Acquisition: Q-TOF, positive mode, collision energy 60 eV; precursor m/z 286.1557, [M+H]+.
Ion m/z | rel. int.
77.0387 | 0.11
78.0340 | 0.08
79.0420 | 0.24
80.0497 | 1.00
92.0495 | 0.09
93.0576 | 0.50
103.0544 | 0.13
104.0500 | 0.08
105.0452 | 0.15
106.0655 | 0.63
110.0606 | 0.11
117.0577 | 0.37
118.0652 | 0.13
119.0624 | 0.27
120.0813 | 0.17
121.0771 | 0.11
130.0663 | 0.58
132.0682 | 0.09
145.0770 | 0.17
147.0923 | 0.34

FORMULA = C16H19N3O2
GROUPS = amide; pyridine; pyrrolidine
SMILES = Cc1noc(C)c1CC(=O)N1CCCC1c1ccncc1
